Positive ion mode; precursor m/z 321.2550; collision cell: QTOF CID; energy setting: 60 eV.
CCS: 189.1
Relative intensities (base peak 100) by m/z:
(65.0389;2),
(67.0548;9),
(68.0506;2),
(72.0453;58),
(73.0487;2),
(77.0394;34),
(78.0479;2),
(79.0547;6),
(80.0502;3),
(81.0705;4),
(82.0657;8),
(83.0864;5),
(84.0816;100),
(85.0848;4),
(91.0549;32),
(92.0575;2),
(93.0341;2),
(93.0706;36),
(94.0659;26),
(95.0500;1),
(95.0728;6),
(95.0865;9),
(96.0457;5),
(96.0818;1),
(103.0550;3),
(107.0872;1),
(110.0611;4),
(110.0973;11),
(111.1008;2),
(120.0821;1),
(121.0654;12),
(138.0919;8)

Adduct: [M+H]+
Formula: C19H32N2O2
Precursor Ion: C19H33N2O2+
Fragments: 93.0706 C7H9+, 91.0549 C7H7+, 84.0816 C5H10N+, 77.0394 C6H5+, 72.0453 C3H6NO+
Smiles: C1CC(OCC2CCCC2)CCN1C(=O)C1C2CCC(C2)C1N
